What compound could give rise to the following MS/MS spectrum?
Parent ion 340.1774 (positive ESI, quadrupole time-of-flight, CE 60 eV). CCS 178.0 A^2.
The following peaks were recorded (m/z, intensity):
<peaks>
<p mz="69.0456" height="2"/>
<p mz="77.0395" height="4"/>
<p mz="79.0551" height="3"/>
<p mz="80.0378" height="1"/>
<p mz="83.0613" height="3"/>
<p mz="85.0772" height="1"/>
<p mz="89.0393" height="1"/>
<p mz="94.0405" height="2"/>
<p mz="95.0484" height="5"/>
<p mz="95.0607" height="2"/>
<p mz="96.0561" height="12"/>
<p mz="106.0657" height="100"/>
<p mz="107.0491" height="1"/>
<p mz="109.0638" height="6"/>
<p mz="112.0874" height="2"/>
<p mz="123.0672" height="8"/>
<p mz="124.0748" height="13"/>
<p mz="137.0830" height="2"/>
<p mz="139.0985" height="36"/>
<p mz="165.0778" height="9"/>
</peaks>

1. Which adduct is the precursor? [M+H]+
2. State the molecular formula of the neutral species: C18H21N5O2
3. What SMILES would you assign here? CN(C)c1ncncc1NC(=O)Cc1ccc(NC(=O)C2CC2)cc1
